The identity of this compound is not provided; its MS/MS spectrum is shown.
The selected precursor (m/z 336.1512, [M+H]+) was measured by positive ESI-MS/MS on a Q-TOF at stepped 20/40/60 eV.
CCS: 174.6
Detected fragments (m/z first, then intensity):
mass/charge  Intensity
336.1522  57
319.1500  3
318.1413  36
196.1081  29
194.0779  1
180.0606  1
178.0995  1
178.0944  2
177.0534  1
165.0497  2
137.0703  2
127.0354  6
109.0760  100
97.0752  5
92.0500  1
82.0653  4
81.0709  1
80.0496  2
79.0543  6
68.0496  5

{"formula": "C17H19F2N3O2", "smiles": "Fc1cc(C2CC(O)CN2C(=O)Cn2nc(C)cc2C)ccc1F", "name": "1-[2-(3,4-difluorophenyl)-4-hydroxypyrrolidin-1-yl]-2-(3,5-dimethyl-1H-pyrazol-1-yl)ethan-1-one"}
